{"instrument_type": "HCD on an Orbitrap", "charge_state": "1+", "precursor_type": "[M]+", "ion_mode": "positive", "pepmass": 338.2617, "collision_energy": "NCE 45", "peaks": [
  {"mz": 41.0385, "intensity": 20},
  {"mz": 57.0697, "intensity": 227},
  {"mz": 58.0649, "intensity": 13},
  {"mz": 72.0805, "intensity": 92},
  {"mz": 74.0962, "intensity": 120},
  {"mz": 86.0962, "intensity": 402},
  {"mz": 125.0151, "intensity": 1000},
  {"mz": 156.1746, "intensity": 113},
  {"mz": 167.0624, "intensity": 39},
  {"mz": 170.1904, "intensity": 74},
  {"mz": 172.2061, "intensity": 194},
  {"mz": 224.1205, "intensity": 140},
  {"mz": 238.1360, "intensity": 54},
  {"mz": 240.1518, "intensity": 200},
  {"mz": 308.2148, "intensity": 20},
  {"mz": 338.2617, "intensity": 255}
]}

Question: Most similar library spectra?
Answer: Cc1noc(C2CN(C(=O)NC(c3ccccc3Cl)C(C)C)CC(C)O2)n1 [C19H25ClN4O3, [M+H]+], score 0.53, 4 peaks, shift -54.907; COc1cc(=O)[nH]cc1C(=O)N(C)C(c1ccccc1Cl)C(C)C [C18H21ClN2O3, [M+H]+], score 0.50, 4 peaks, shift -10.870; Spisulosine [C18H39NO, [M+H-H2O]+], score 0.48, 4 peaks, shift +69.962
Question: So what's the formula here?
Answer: C21H37ClN+
Question: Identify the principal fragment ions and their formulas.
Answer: 240.1518 C14H23ClN+; 172.2061 C11H26N+; 125.0151 C7H6Cl+; 86.0962 C5H12N+; 57.0697 C4H9+
Question: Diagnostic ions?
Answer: 125.0151 = chlorobenzyl; 57.0697 = butyl cation
Question: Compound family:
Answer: Phenylbutylamines
Question: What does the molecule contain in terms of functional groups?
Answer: quaternary ammonium, benzene ring, aryl chloride
Question: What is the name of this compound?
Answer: Clofilium
Question: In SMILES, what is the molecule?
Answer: CCCCCCC[N+](CC)(CC)CCCCc1ccc(Cl)cc1
